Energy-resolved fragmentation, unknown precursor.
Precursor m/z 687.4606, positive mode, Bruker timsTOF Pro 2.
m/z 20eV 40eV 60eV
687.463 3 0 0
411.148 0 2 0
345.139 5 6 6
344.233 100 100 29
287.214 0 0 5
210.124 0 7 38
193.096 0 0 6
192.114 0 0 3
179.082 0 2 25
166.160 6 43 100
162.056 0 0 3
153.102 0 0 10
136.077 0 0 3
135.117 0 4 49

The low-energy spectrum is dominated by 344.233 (C20H30N3O2+), the high-energy spectrum by 166.160 (C11H20N+).
Adduct	[2M+H]+
Fragments	344.233 C20H30N3O2+, 210.124 C10H16N3O2+, 179.082 C9H11N2O2+, 166.160 C11H20N+, 153.102 C8H13N2O+, 135.117 C10H15+
Formula	C20H29N3O2
Smiles	C1C2CC3CC1C(N(C)C(=O)c1[nH]c(C)c(C(N)=O)c1CC)C(C2)C3
